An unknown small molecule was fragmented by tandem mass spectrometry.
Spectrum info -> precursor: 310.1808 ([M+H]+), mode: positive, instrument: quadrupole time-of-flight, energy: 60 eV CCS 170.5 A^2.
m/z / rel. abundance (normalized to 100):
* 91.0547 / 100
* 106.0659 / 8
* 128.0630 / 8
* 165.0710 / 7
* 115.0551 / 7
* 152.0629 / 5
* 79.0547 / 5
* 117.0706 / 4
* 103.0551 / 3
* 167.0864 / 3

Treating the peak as [M+H]+ leaves a neutral of 310.1808 - 1.0073 = 309.1735 Da.
The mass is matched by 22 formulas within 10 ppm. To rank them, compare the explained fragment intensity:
C20H23NO2 +2.1 ppm, 100%
C13H20FN7O +7.1 ppm, 93%
C15H21F2N5 -9.6 ppm, 93%
C13H23N7S -0.1 ppm, 90%
Scoring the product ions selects C20H23NO2 (mass error +2.1 ppm, RDBE 10).
Fragment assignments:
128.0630 C10H8+, loss of C10H16NO2
117.0706 C9H9+, loss of C11H15NO2
115.0551 C9H7+, loss of C11H17NO2
106.0659 C7H8N+, loss of C13H16O2
103.0551 C8H7+, loss of C12H17NO2
91.0547 C7H7+, loss of C13H17NO2; benzyl/tropylium
79.0547 C6H7+, loss of C14H17NO2
Substructures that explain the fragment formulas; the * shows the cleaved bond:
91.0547 *C(*)c1ccccc1
Confirmed: COC(C(=O)NCC1(c2ccccc2)CCC1)c1ccccc1 (C20H23NO2).
